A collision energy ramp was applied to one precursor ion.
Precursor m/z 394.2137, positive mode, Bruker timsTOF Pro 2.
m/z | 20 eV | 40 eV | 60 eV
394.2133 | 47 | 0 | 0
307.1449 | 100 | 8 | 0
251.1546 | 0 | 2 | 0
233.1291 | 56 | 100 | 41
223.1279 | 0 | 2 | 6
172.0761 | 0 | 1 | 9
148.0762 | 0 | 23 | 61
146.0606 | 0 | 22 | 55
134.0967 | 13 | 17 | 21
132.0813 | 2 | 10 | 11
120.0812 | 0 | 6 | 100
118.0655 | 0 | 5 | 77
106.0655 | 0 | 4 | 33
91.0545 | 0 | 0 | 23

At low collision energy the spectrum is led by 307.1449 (C19H19N2O2+); at high energy, 120.0812 (C8H10N+) takes over.
Which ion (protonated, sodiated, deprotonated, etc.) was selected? [M+H]+
Peak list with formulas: 307.1449 C19H19N2O2+, 233.1291 C13H17N2O2+, 148.0762 C9H10NO+, 146.0606 C9H8NO+, 134.0967 C9H12N+, 132.0813 C9H10N+, 120.0812 C8H10N+, 118.0655 C8H8N+
From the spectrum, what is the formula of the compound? C23H27N3O3
SMILES: C1CN(C(=O)c2ccc(C)c(NCC(=O)N3CCCc4ccccc43)c2)CCO1
